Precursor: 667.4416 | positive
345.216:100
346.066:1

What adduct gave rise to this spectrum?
[2M+Na]+
Formula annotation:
C18H30N2O3
Double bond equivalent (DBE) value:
5
MS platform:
Bruker timsTOF Pro 2
CE:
60 eV
Collision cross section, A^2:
263.3
